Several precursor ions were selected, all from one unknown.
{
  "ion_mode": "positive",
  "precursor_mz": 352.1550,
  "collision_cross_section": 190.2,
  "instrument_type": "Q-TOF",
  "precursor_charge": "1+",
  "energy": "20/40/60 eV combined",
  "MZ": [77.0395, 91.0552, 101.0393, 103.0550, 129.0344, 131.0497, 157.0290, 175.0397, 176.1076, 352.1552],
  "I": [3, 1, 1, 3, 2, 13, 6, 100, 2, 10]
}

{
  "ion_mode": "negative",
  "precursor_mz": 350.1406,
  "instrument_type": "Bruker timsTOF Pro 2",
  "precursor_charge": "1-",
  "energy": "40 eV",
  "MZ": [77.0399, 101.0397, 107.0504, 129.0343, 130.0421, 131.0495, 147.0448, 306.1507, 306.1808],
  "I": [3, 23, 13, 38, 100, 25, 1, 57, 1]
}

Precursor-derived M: 351.1477 from 352.1550 as [M+H]+, 351.1479 from 350.1406 as [M-H]-.
Candidate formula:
C21H21NO4
Q: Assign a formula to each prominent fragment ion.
from the [M-H]- precursor, 306.1507 C20H20NO2-, 131.0495 C9H7O-, 130.0421 C9H6O-, 129.0343 C9H5O-, 101.0397 C8H5-
Compound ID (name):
5-[(5-methyl-2-phenylmorpholin-4-yl)methyl]-1-benzofuran-2-carboxylic acid
Proposed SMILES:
CC1COC(c2ccccc2)CN1Cc1ccc2oc(C(=O)O)cc2c1
